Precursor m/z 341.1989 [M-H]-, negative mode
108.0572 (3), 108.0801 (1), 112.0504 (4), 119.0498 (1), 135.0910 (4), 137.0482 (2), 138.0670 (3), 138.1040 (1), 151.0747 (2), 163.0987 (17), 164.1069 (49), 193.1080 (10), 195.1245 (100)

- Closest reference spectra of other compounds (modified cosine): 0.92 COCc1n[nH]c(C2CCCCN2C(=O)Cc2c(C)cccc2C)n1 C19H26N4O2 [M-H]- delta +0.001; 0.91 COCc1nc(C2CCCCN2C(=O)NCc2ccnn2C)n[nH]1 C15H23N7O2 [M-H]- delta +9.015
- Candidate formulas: C16H27FN4O3 (-1.6 ppm), C19H26N4O2 (+1.8 ppm), C15H32ClFN2O3 (-6.9 ppm); 33 CHNOPSFCl formulas within 10 ppm
- So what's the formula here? C19H26N4O2
- What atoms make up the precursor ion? C19H25N4O2-
- What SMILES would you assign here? COCc1n[nH]c(C2CCCCN2C(=O)Cc2cc(C)ccc2C)n1
- Instrument: Bruker timsTOF Pro 2
- Collision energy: 60 eV
- CCS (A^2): 188.9
